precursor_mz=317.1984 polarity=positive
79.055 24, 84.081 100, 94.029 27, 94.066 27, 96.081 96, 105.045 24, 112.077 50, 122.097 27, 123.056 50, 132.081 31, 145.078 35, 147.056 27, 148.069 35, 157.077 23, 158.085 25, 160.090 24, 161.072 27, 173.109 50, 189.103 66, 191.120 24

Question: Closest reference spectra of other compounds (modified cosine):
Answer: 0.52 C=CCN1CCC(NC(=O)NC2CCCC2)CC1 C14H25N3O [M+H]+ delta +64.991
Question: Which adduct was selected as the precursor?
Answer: [M+H]+
Question: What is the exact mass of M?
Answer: 316.1899
Question: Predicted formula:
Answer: C17H24N4O2
Question: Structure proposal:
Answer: C1CCCN(CC2CCN(c3ccnc(C(N)=O)c3)CC2)C1=O
Question: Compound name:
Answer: 4-{4-[(2-oxopiperidin-1-yl)methyl]piperidin-1-yl}pyridine-2-carboxamide
Question: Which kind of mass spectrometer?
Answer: Bruker timsTOF Pro 2
Question: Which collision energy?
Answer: 60 eV
Question: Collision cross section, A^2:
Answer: 173.0
